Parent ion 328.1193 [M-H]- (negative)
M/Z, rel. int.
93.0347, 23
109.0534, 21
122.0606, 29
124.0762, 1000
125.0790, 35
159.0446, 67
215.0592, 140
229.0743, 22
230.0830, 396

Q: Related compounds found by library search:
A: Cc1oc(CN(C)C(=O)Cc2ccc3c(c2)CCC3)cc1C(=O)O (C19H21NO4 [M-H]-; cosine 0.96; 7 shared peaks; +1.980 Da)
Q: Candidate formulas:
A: C18H19NO5 (+0.8 ppm), C19H15N5O (-3.3 ppm), C12H20N5O4P (+3.9 ppm), C13H28ClNO2S2 (+4.8 ppm); 49 CHNOPSFCl formulas within 10 ppm
Q: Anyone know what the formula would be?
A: C18H19NO5
Q: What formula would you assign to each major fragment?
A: 159.0446 C10H7O2-, 124.0762 C7H10NO-
Q: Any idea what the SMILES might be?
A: CN(Cc1cc(C(=O)O)c(C)o1)C(=O)Cc1ccc2c(c1)CCO2
Q: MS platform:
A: Bruker timsTOF Pro 2
Q: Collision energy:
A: 40 eV
Q: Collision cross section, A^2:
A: 176.4
